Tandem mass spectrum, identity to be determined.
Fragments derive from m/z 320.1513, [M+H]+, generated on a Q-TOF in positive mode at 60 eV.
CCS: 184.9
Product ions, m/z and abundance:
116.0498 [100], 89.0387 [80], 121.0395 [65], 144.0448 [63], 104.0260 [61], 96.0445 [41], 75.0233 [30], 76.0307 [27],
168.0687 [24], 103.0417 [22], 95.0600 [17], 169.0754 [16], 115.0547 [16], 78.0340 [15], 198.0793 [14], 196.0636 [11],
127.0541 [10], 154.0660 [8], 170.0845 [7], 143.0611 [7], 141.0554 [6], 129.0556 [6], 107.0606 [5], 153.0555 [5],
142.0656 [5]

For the [M+H]+ case the neutral comes to 320.1513 - 1.0073 = 319.1440 Da.
We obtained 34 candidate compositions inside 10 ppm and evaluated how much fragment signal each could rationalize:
C15H18FN5O2 -1.3 ppm, 97%
C18H17N5O +2.2 ppm, 97%
C16H22N3O2P -2.9 ppm, 97%
C17H22ClN3O -3.5 ppm, 97%
C15H21N5OS -8.3 ppm, 96%
Candidate C18H17N5O preferred (+2.2 ppm, RDBE 13); candidates such as C15H18FN5O2 achieve the same coverage only with more heteroatom kinds.
Product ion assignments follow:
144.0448 C9H6NO+, loss of C9H12N4
121.0395 C6H5N2O+, loss of C12H13N3
116.0498 C8H6N+, loss of C10H12N4O
96.0445 C5H6NO+, loss of C13H12N4
89.0387 C7H5+, loss of C11H13N5O
76.0307 C6H4+, loss of C12H14N5O
75.0233 C6H3+, loss of C12H15N5O
Record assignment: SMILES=O=C(c1ccc(-n2ccnn2)cc1)N(CC1CC1)c1cccnc1; formula=C18H17N5O
